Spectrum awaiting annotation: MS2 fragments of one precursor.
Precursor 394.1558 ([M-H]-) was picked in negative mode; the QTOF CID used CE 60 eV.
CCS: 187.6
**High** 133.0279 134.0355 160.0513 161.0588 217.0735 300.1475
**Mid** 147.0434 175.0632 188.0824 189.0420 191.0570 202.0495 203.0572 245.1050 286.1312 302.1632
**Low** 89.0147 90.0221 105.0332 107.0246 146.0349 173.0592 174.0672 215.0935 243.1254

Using [M-H]-, the arithmetic 394.1558 + 1.0073 gives 395.1631 Da for M.
formula_candidates=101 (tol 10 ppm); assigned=C17H25N5O4S; error=+0.9 ppm; rdbe=8
Major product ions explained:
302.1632 C15H20N5O2-, loss of C2H4O2S
300.1475 C15H18N5O2-, loss of C2H6O2S
286.1312 C14H16N5O2-, loss of C3H8O2S
245.1050 C12H13N4O2-, loss of C5H11NO2S
217.0735 C10H9N4O2-, loss of C7H15NO2S
191.0570 C8H7N4O2-, loss of C9H17NO2S
189.0420 C8H5N4O2-, loss of C9H19NO2S
175.0632 C8H7N4O-, loss of C9H17NO3S
134.0355 C6H4N3O-, loss of C11H20N2O3S
Which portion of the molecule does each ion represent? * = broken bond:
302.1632 *N1CCC(C(C)N(C)C(=O)c2ccc3[nH]c(=O)[nH]c3n2)CC1
300.1475 *N1CCC(C(C)N(C)C(=O)c2ccc3[nH]c(=O)[nH]c3n2)CC1
217.0735 *C(C)N(C)C(=O)c1ccc2[nH]c(=O)[nH]c2n1
191.0570 *N(C)C(=O)c1ccc2[nH]c(=O)[nH]c2n1
With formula C17H25N5O4S, the structure that explains the spectrum is CCS(=O)(=O)N1CCC(C(C)N(C)C(=O)c2ccc3[nH]c(=O)[nH]c3n2)CC1.
